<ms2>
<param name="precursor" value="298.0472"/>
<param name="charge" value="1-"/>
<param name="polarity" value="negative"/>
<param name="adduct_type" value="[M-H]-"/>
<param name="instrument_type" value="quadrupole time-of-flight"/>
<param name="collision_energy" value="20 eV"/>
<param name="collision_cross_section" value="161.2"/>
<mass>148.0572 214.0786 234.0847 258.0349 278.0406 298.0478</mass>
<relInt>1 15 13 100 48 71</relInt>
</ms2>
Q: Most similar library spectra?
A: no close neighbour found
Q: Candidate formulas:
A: C8H14ClF4NO4 (-0.9 ppm), C12H11F2N3O2S (+1.6 ppm), C9H9F4N3O4 (+5.2 ppm), C14H12ClF2NO2 (+6.7 ppm), C14H9F4NO2 (-8.2 ppm); 53 CHNOPSFCl formulas within 10 ppm
Q: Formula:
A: C12H11F2N3O2S
Q: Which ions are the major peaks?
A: 278.0406 C12H9FN3O2S-; 258.0349 C12H8N3O2S-
Q: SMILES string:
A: Cc1cc(C)nc(NS(=O)(=O)c2cccc(F)c2F)n1
